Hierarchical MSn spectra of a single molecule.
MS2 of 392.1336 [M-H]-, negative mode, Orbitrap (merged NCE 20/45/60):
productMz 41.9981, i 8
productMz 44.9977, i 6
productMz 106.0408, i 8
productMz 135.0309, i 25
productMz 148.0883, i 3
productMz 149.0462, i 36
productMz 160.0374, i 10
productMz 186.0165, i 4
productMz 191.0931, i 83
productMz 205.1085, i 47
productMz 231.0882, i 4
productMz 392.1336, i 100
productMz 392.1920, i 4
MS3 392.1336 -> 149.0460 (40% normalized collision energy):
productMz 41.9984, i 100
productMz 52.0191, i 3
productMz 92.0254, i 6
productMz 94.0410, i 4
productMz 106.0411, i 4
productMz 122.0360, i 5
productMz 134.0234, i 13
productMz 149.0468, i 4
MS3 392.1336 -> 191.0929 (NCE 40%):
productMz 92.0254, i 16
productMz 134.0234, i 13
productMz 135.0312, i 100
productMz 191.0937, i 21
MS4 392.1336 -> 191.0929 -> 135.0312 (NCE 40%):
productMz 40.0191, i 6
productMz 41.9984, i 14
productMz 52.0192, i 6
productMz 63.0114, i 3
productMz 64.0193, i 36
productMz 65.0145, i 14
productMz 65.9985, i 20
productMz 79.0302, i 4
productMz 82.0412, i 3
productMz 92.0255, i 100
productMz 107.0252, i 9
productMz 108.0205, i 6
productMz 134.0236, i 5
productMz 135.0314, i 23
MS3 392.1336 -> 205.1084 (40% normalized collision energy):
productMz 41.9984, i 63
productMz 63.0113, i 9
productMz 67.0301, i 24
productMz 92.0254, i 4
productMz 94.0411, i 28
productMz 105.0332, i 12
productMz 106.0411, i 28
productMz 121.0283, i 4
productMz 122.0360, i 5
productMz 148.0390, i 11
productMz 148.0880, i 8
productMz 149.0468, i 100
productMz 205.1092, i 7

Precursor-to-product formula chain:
C18H17F3N5O2- -(C12H12F3NO)-> C6H5N4O-
C18H17F3N5O2- -(C9H6F3NO)-> C9H11N4O- -(C4H8)-> C5H3N4O-
Q: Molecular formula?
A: C18H18F3N5O2
Q: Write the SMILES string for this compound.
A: CC(C)(C)n1ncc2c(=O)n(CC(=O)Nc3ccccc3C(F)(F)F)cnc21
